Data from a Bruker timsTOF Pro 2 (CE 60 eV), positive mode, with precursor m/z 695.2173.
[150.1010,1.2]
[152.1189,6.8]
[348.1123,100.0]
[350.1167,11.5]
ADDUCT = [2M+H]+
FORMULA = C15H17N5O3S
FRAGMENTS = 348.1123 C15H18N5O3S+, 152.1189 C8H14N3+
RDBE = 10
GROUPS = sulfonamide; benzene ring; imidazole
SMILES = O=c1[nH]c2ccc(S(=O)(=O)NCC3CCn4ccnc4C3)cc2[nH]1
